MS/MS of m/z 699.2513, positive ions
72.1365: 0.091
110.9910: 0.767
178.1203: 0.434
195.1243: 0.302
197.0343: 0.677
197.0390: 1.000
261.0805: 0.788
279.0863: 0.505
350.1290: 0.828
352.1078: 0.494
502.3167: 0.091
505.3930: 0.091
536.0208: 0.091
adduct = [2M+H]+
neutral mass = 349.1209
formula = C15H19N5O3S
precursor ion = C30H39N10O6S2+
smiles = CC(C)c1n[nH]c(C2CN(C(=O)c3cc(C(N)=O)cs3)CCO2)n1
instrument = Bruker timsTOF Pro 2
collision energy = 60 eV
ccs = 250.1
